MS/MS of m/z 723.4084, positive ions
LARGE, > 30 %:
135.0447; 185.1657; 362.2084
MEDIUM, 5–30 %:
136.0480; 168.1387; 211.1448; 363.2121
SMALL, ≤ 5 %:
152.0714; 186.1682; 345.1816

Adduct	[2M+H]+
Formula	C19H27N3O4
Diagnostic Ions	135.0447 = methylenedioxybenzyl or methoxybenzoyl
Smiles	O=C(CC1CCCCC1)NCCNC(=O)NCc1ccc2c(c1)OCO2
Instrument	Bruker timsTOF Pro 2
Collision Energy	40 eV
Ccs	267.8
